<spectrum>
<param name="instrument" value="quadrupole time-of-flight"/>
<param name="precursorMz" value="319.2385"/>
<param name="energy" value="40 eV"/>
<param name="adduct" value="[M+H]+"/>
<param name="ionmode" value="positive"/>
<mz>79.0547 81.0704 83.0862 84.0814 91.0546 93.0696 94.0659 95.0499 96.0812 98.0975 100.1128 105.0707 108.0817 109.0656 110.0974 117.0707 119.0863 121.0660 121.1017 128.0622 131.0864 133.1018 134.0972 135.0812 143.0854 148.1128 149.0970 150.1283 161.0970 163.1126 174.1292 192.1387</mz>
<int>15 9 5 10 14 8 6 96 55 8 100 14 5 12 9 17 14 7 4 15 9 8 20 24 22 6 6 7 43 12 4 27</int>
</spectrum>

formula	C19H30N2O2
fragments	192.1387 C12H18NO+; 161.0970 C11H13O+; 143.0854 C11H11+; 135.0812 C9H11O+; 134.0972 C9H12N+; 100.1128 C6H14N+; 96.0812 C6H10N+; 95.0499 C6H7O+
rdbe	6
smiles	Cc1ccc(C2CCCCCN2CC(=O)N2CCCC(C)C2)o1
